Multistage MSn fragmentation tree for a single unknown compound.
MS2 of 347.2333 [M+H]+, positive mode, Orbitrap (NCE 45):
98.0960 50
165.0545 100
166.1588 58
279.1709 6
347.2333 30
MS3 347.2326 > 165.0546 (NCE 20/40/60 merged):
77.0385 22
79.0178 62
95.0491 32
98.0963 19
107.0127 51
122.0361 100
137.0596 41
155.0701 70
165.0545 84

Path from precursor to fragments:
C20H31N2O3+ -(C11H22N2)-> C9H9O3+
{"formula": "C20H30N2O3", "smiles": "COc1cc(OC)cc(C(=O)NCC2CCN(C3CCCC3)CC2)c1"}
